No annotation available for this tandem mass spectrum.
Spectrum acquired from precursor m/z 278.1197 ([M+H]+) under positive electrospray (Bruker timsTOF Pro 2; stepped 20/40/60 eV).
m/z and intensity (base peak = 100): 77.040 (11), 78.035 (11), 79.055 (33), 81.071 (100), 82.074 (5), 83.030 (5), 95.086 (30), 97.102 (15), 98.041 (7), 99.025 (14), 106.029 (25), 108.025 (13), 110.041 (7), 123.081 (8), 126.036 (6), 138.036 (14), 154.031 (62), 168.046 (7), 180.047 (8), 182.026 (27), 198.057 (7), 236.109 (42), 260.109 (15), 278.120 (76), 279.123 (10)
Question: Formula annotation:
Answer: C15H16FNO3
Question: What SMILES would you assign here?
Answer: O=C(CC1=CCCCC1)Nc1cc(C(=O)O)ccc1F
